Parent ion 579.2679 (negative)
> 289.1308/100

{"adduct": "[2M-H]-", "formula": "C14H18N4O3", "fragments": "289.1308 C14H17N4O3-", "rdbe": "8", "instrument": "Bruker timsTOF Pro 2", "collision_energy": "20 eV", "ccs": "218.1"}
